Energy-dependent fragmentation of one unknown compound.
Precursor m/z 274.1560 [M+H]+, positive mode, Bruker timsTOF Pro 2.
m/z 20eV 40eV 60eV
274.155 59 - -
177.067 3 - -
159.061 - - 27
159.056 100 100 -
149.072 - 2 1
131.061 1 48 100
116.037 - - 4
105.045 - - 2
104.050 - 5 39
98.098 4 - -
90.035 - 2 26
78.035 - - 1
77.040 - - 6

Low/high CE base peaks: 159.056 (C9H7N2O+) / 131.061 (C8H7N2+).
- What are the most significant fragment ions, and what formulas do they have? 159.056 C9H7N2O+; 131.061 C8H7N2+; 104.050 C7H6N+; 90.035 C6H4N+
- Determine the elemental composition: C15H19N3O2
- Inferred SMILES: Cc1nc2c(C(=O)N3CCC(CO)CC3)cccc2[nH]1
